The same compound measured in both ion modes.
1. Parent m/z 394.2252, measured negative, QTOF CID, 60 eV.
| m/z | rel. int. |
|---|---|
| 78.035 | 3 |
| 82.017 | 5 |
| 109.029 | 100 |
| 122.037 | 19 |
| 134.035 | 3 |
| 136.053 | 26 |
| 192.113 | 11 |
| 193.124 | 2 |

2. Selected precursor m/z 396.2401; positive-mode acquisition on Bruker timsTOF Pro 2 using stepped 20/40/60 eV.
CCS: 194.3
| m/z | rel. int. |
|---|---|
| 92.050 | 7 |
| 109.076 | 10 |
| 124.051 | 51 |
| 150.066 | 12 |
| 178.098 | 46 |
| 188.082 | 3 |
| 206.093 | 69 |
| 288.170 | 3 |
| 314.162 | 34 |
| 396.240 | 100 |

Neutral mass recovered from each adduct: 395.2325 from 394.2252 as [M-H]-, 395.2328 from 396.2401 as [M+H]+.
Q: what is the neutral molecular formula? C22H29N5O2. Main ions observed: from the [M-H]- precursor, 192.113 C10H14N3O-, 136.053 C6H6N3O-, 122.037 C5H4N3O-. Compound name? 1-[6-(cyclopentylmethoxy)pyrazin-2-yl]-N-[(pyridin-3-yl)methyl]piperidine-4-carboxamide. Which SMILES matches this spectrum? O=C(NCc1cccnc1)C1CCN(c2cncc(OCC3CCCC3)n2)CC1.
